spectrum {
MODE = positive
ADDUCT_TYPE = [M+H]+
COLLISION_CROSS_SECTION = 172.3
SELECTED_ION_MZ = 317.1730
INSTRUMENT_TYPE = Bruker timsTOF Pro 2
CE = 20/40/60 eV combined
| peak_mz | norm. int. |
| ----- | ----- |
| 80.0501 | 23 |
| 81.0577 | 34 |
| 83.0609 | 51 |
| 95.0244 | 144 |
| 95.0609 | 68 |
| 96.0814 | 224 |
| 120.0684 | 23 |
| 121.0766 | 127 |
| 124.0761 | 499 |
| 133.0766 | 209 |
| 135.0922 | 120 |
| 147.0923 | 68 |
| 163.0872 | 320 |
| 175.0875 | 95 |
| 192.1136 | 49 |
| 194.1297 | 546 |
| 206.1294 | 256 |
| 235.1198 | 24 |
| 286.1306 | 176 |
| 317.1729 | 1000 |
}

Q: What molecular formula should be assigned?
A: C15H20N6O2
Q: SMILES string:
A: CN1C(=O)CCC(CNC(=O)c2cnc[nH]2)C1c1nccn1C
